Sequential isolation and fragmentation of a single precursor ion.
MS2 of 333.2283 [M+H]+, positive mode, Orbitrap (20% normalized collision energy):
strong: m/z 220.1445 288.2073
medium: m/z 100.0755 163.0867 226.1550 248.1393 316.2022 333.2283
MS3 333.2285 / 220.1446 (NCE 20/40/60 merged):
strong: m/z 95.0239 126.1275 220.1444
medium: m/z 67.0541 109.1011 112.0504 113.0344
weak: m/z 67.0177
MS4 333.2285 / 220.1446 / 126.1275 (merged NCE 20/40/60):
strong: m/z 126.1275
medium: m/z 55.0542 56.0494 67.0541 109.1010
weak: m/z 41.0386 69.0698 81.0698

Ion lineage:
C18H29N4O2+, minus C6H11NO gives C12H18N3O+, minus C4H2N2O gives C8H16N+
Give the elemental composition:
C18H28N4O2
Deduced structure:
CC1(C)CCC(NC(=O)c2ccnn2C2CCCC2)(C(N)=O)CC1
